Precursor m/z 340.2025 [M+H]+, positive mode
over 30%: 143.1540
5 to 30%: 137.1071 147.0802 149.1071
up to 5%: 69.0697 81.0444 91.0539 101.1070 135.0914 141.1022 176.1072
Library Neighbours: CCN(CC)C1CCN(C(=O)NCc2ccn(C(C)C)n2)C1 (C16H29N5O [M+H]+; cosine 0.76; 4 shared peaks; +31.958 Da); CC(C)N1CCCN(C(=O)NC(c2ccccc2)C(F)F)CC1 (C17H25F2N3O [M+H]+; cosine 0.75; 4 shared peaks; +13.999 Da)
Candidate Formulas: C12H27ClFN7O (+0.8 ppm), C17H26FN3O3 (-1.8 ppm), C18H30NO3P (-3.3 ppm), C10H26FN9OS (-3.8 ppm); 14 CHNOPSFCl formulas within 5 ppm
Formula: C17H26FN3O3
Groups: methoxy; tertiary amine; urea; benzene ring; aryl fluoride
Smiles: COc1cc(F)c(NC(=O)N2CCCN(C(C)C)CC2)cc1OC
Instrument: Orbitrap ID-X
Collision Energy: NCE 30
